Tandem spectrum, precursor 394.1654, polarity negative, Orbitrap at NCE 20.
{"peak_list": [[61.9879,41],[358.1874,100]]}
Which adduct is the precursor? [M+Cl]-. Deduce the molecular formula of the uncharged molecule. C18H25N5O3. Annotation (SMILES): Cc1noc(C2(C)CCN(C(=O)c3n[nH]c4c3CC(C)OC4C)CC2)n1.
